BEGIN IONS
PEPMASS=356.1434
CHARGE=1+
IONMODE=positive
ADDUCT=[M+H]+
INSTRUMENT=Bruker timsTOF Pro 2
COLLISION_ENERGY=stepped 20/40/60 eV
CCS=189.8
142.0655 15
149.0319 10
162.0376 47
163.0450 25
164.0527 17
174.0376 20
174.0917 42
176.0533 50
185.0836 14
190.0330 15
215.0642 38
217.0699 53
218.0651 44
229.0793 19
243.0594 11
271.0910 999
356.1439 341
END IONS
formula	C19H21N3O2S
smiles	CN1C(=O)CCc2cc(-c3csc(CCN4CCCC4=O)n3)ccc21
name	1-methyl-6-{2-[2-(2-oxopyrrolidin-1-yl)ethyl]-1,3-thiazol-4-yl}-1,2,3,4-tetrahydroquinolin-2-one
